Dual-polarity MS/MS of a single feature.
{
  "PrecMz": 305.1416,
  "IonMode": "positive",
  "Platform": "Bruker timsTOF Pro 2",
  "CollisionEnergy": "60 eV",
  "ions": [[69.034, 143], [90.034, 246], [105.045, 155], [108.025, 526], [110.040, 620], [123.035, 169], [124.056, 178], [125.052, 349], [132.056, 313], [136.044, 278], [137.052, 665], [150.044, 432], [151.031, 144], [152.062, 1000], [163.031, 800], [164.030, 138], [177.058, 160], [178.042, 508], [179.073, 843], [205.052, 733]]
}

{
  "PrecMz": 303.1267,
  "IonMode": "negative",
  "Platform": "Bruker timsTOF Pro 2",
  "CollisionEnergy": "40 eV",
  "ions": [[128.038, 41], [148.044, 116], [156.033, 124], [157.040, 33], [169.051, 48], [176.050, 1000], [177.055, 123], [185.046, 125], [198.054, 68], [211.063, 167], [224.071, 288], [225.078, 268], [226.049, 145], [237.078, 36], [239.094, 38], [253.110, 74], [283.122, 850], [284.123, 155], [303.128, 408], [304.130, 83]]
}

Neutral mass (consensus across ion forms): 304.1343 from 305.1416 as [M+H]+, 304.1340 from 303.1267 as [M-H]-
{"formula": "C15H17FN4O2", "fragments": "from the [M-H]- precursor, 283.122 C15H15N4O2-; 226.049 C11H6N4O2-; 225.078 C12H9N4O-; 211.063 C11H7N4O-; 185.046 C9H5N4O-", "smiles": "C1(CC)OCCC1C(=O)Nc1ccc(-c2nc[nH]n2)cc1F", "name": "rac-(2R,3S)-2-ethyl-N-[2-fluoro-4-(1H-1,2,4-triazol-3-yl)phenyl]oxolane-3-carboxamide"}
